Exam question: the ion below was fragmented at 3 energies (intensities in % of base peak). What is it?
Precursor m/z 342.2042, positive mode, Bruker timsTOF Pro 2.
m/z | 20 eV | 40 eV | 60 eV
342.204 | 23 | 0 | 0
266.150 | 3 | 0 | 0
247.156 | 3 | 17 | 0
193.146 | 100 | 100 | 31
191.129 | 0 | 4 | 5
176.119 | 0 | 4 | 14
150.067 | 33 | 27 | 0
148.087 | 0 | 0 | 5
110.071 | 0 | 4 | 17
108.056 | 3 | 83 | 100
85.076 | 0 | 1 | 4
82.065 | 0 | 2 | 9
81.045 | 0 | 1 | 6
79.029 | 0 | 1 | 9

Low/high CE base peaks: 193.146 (C10H17N4+) / 108.056 (C5H6N3+).
Question: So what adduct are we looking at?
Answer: [M+H]+
Question: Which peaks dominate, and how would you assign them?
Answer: 247.156 C13H19N4O+; 193.146 C10H17N4+; 176.119 C10H14N3+; 150.067 C7H8N3O+; 110.071 C5H8N3+; 108.056 C5H6N3+
Question: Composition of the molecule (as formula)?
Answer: C17H23N7O
Question: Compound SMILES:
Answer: O=C(CCNc1ncccn1)N1CCC(c2nnc3n2CCC3)CC1
